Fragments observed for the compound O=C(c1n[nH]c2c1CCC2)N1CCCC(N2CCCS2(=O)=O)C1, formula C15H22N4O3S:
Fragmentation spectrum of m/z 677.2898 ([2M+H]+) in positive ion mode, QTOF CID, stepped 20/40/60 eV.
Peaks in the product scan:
#m/z,rel. int.,assignment
84.081,3,C5H10N+
135.056,11,C7H7N2O+
218.129,21,C12H16N3O+
339.148,100,C15H23N4O3S+
